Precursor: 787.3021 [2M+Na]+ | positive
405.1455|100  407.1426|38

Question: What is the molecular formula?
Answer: C21H23ClN4O
Question: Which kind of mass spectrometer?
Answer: Bruker timsTOF Pro 2
Question: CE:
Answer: stepped 20/40/60 eV
Question: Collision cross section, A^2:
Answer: 273.7
